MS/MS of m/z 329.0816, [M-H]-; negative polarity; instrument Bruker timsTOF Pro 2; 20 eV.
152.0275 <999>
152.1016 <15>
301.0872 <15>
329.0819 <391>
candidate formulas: C19H16F2OS (-0.4 ppm), C16H15ClN4O2 (+1.6 ppm), C11H16Cl2N8 (+4.2 ppm), C13H21ClF2O3S (+6.3 ppm), C11H17F3N2O4S (+8.4 ppm); 82 CHNOPSFCl formulas within 10 ppm
formula: C16H15ClN4O2
fragments: 152.0275 C8H7ClN-
groups: amide; benzene ring; pyrimidine; aryl chloride
smiles: CCc1ncc(NC(=O)C(=O)N2CCc3cc(Cl)ccc32)cn1
